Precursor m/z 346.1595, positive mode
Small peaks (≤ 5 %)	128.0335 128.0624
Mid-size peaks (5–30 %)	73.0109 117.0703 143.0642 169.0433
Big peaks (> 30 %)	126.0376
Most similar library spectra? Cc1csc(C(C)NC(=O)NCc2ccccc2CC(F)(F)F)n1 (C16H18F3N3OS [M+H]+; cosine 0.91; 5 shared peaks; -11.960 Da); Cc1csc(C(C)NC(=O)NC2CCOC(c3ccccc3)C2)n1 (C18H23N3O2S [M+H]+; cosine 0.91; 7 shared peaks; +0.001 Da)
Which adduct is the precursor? [M+H]+
Formula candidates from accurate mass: C16H17F2N7 (+2.5 ppm), C9H25FN7O2PS (+2.9 ppm), C18H23N3O2S (+3.3 ppm); 57 CHNOPSFCl formulas within 10 ppm
Best-fit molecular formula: C18H23N3O2S
Formula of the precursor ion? C18H24N3O2S+
Identify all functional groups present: urea, benzene ring, thiazole
Structural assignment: O1CCC(NC(=O)NC(C)c2ncc(C)s2)CC1c1ccccc1
Which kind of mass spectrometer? Bruker timsTOF Pro 2
CE: 20/40/60 eV combined
CCS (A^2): 189.1
